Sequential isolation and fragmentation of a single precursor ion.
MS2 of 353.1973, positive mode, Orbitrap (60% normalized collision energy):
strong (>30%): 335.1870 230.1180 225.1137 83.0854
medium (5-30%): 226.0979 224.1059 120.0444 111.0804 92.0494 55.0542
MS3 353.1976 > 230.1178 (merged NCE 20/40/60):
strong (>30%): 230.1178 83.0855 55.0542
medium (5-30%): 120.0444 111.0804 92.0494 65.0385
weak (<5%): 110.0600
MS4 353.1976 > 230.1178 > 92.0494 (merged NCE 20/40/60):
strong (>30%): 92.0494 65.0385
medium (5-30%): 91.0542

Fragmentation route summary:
C20H25N4O2+ -(C6H9N3)-> C14H16NO2+ -(C8H10O2)-> C6H6N+
Question: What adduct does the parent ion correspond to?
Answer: [M+H]+
Question: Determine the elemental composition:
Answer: C20H24N4O2
Question: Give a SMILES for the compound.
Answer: O=C(Nc1cc2n(n1)CCC2)c1cccc(NC(=O)C2CCCCC2)c1
